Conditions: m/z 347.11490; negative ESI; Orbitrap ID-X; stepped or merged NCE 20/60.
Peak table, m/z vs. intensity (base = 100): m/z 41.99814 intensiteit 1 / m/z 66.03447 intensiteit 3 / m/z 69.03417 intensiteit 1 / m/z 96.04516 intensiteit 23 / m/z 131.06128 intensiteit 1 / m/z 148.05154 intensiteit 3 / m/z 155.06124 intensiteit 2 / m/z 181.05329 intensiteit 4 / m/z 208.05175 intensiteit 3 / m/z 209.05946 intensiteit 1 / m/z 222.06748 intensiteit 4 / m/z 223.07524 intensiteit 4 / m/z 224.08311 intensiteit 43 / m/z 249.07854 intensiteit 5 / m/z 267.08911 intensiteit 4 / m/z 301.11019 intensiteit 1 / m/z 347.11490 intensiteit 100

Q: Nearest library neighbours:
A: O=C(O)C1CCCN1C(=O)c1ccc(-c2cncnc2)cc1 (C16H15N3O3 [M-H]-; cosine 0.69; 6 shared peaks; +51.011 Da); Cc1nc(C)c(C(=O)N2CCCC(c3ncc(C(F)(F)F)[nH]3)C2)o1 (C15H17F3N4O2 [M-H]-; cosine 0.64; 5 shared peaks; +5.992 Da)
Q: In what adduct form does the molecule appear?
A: [M-H]-
Q: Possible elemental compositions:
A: C19H16N4O3 (-0.2 ppm), C13H22Cl2N6O (-3.0 ppm), C18H20O7 (+3.7 ppm), C16H23ClF2N2S (-4.8 ppm); 45 CHNOPSFCl formulas within 5 ppm
Q: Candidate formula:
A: C19H16N4O3
Q: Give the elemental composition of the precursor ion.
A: C19H15N4O3-
Q: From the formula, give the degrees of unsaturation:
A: 14
Q: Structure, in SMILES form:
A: Cc1nn(-c2ccccc2)c2[nH]cc(C(=O)NCc3ccco3)c(=O)c12
